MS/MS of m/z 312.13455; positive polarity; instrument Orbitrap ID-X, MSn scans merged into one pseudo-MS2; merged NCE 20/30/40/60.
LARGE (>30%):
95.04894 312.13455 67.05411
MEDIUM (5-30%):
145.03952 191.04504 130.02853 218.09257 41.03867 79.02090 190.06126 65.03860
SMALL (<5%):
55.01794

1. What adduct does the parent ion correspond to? [M+H]+
2. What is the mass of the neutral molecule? 311.1270
3. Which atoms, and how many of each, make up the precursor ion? C17H18N3O3+
4. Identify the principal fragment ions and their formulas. 145.03952 C8H5N2O+, 95.04894 C6H7O+, 67.05411 C5H7+
5. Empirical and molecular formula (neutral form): C17H17N3O3
6. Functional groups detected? amide, benzene ring, furan
7. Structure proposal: c1cccc2c(=O)n(CC)nc(C(=O)NC(C)c3ccco3)c12
